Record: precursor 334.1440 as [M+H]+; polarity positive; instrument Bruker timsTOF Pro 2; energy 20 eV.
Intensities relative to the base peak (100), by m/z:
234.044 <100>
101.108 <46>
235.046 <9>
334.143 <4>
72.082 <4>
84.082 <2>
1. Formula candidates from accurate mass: C16H20ClN5O (+3.3 ppm), C12H26Cl2FN3O2 (-5.7 ppm), C8H21F2N7O3S (-8.2 ppm); 55 CHNOPSFCl formulas within 10 ppm
2. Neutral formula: C16H20ClN5O
3. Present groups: tertiary amine, urea, benzene ring, pyrazole, aryl chloride
4. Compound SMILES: Cc1cn(-c2ccc(Cl)cc2)nc1NC(=O)N1CC(N(C)C)C1
